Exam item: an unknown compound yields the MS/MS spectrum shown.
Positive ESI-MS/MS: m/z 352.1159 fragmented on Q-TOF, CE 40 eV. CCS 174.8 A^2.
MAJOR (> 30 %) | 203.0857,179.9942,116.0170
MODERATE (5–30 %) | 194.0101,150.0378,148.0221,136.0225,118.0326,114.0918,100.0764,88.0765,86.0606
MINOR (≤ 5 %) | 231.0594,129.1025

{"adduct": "[M+H]+", "precursor_ion": "C16H22N3O2S2+", "fragments": "179.9942 C8H6NS2+, 118.0326 C4H8NOS+, 116.0170 C4H6NOS+, 100.0764 C5H10NO+, 86.0606 C4H8NO+", "diagnostic_ions": "100.0764 = methylene-morpholinium", "formula": "C16H21N3O2S2", "groups": "amide; tertiary amine; thioether; benzene ring; morpholine; thiazole", "smiles": "O=C(CSCc1nc2ccccc2s1)NCCN1CCOCC1"}
